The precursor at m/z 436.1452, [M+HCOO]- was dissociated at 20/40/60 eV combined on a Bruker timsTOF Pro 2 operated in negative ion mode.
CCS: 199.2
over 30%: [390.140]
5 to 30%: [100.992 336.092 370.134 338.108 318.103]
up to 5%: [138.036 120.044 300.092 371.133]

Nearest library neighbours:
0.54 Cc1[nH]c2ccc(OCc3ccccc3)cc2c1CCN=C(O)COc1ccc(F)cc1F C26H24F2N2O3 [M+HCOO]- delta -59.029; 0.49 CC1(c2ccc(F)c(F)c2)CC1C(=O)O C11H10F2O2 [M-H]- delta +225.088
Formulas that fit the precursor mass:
C21H21N5OS (+0.8 ppm), C17H24ClF2N3O3 (-1.1 ppm), C12H28Cl2FN7S (-4.6 ppm); 111 CHNOPSFCl formulas within 10 ppm
Identify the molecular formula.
C17H24ClF2N3O3
Parent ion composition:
C18H25ClF2N3O5-
Assigned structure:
C1(Cn2cc(Cl)cn2)CC(O)C(NC(=O)C2(OC)CCC(F)(F)CC2)C1
